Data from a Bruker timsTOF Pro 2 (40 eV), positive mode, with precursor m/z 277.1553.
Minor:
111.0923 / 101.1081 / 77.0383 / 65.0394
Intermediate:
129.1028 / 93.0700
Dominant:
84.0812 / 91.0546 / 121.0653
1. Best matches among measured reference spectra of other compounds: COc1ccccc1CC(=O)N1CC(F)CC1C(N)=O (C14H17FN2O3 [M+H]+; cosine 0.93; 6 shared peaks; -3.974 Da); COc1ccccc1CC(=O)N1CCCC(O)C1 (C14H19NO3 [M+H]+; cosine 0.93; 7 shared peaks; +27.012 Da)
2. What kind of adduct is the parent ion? [M+H]+
3. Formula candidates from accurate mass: C8H20N8OS (-0.2 ppm), C12H21FN2O4 (-1.9 ppm), C15H20N2O3 (+2.3 ppm), C15H20F4 (-7.6 ppm), C12H24N2O3S (-9.9 ppm); 14 CHNOPSFCl formulas within 10 ppm
4. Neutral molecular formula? C15H20N2O3
5. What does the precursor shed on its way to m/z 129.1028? C9H8O2
6. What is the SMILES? COc1ccccc1CC(=O)NC1CCCCNC1=O
